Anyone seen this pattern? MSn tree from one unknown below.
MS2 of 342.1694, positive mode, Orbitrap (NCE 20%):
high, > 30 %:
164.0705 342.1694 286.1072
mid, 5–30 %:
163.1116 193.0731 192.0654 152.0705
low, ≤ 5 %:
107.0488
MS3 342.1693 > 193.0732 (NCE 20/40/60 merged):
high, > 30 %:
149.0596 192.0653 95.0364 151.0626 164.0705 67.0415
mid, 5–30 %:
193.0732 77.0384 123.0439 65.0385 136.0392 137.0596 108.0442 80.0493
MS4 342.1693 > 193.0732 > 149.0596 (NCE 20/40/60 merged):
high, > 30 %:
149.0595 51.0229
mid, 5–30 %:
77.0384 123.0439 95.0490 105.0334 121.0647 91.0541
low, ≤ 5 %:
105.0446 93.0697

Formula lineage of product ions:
C20H24NO4+ -(C10H13O)-> C10H11NO3+ -(CH2NO)-> C9H9O2+
Fragmented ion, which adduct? [M+H]+
Elemental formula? C20H23NO4
What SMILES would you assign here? CCC(C)c1ccc(OCC(=O)Nc2ccc3c(c2)OCCO3)cc1
